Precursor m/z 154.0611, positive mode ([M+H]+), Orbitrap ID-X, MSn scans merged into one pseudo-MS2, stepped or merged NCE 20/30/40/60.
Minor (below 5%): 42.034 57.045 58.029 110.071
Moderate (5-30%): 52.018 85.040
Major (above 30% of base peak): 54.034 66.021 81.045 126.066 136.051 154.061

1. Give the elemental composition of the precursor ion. C6H8N3O2+
2. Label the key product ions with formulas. 136.051 C6H6N3O+; 126.066 C5H8N3O+; 110.071 C5H8N3+; 81.045 C4H5N2+
3. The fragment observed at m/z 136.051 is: C6H6N3O+
4. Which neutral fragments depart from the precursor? H2O (water) to 136.051; CO (carbon monoxide) to 126.066; CO2 (carbon dioxide) to 110.071
5. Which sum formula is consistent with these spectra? C6H7N3O2
6. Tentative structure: CNc1cnc(C(=O)O)cn1
